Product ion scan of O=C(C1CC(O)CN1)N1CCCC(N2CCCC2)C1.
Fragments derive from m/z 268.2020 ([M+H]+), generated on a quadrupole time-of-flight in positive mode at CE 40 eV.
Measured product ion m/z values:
Abundant [over 30%]: 84.0817 [C5H10N+],86.0608 [C4H8NO+]
Less abundant [5 to 30%]: 68.0505 [C4H6N+],112.0761 [C6H10NO+],155.1554 [C9H19N2+]
Low abundance [up to 5%]: 72.0821 [C4H10N+],143.0827 [C6H11N2O2+],197.1281 [C10H17N2O2+]
